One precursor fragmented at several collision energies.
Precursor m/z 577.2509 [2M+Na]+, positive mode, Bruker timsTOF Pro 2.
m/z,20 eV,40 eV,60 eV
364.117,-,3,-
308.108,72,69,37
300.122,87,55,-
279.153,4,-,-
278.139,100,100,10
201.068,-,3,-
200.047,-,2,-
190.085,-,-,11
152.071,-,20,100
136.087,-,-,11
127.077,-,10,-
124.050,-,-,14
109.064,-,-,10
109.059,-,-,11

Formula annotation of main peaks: 300.122 C15H19NNaO4+; 190.085 C11H12NO2+; 152.071 C8H10NO2+; 127.077 C7H11O2+; 124.050 C5H9NaO2+; 109.064 C7H9O+
Molecular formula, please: C15H19NO4
Enter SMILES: O=C(CCC1CCOC1)Nc1cccc2c1OCCO2
